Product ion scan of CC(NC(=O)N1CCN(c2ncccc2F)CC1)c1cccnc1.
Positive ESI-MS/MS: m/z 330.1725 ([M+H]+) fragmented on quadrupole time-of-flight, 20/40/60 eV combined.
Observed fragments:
strong (>30%): 182.109 [C9H13FN3+] 139.067 [C7H8FN2+]
medium (5-30%): 330.174 [C17H21FN5O+] 208.089 [C10H11FN3O+] 166.079 [C8H9FN3+] 165.083 [C9H10FN2+] 149.072 [C8H9N2O+] 106.066 96.025 [C5H3FN+]
weak (<5%): 119.061 113.053 [C5H6FN2+] 112.056
Collision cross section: 172.2
